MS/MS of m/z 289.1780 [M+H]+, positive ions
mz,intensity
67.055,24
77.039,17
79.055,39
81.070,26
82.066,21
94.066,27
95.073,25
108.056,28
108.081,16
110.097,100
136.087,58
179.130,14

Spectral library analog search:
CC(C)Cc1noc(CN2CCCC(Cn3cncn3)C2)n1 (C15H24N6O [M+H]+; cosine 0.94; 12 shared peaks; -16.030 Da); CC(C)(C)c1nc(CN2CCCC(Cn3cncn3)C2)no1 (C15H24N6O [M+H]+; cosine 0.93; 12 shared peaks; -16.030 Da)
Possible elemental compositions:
C16H23F3O (+2.2 ppm), C14H20N6O (+3.0 ppm), C11H24N6OS (-8.7 ppm); 15 CHNOPSFCl formulas within 10 ppm
Based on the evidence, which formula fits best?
C14H20N6O
Which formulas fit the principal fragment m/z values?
136.087 C7H10N3+; 110.097 C7H12N+; 79.055 C6H7+
What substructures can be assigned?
tertiary amine, piperidine
Structure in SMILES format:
c1ncn(CC2CCCN(Cc3nc(C4CC4)no3)C2)n1
Any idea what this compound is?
1-[(3-cyclopropyl-1,2,4-oxadiazol-5-yl)methyl]-3-[(1H-1,2,4-triazol-1-yl)methyl]piperidine
MS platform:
Bruker timsTOF Pro 2
Which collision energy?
60 eV
Collision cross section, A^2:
168.4
